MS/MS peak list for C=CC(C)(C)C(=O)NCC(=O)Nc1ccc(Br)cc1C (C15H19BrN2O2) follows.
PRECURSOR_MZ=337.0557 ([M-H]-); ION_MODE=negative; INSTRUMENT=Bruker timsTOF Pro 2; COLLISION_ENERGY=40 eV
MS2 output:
78.920 (100, Br-), 137.048 (8, C7H7NO2-), 152.072 (12, C8H10NO2-), 183.977 (56, C7H7BrN-), 193.958 (3), 240.995 (5), 266.976 (2, C10H8BrN2O2-)
